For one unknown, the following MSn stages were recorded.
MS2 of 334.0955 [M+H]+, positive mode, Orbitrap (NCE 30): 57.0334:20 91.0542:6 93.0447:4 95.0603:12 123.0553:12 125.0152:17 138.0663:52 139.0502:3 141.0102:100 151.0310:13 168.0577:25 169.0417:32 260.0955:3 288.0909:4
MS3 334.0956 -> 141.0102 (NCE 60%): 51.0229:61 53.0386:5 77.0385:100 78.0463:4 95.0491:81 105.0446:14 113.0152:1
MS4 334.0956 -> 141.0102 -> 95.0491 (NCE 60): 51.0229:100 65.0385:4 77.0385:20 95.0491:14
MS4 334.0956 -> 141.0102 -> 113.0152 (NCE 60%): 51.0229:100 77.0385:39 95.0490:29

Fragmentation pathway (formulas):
C16H17ClN3O3+ -(C9H11N3O2)-> C7H6ClO+ -(CO)-> C6H6Cl+
- what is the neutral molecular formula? C16H16ClN3O3
- In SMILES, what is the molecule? CCC(NC(=O)c1ccnc(C)n1)(C(=O)O)c1ccc(Cl)cc1
